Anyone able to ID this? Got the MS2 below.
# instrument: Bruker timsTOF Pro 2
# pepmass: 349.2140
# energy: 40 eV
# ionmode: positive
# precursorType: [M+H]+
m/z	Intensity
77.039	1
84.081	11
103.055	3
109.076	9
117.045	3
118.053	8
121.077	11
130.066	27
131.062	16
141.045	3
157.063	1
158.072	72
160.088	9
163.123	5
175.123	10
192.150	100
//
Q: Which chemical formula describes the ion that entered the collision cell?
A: C20H25N6+
Q: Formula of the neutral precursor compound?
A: C20H24N6
Q: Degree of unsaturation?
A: 12
Q: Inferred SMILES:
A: Cc1ccnc(NCC2CCN(Cc3c[nH]nc3-c3cccnc3)C2)c1
